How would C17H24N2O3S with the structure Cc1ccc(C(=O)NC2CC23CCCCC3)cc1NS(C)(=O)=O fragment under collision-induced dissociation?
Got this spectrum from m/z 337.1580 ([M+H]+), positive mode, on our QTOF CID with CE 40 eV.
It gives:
| m/z | rel. int. |
|---|---|
| 104.0506 | 66 |
| 105.0582 | 416 |
| 106.0655 | 108 |
| 109.1024 | 49 |
| 122.0610 | 95 |
| 133.0531 | 196 |
| 149.0720 | 34 |
| 150.0791 | 28 |
| 184.0438 | 28 |
| 212.0389 | 999 |
| 229.0654 | 20 |
Ion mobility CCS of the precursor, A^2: 184.0
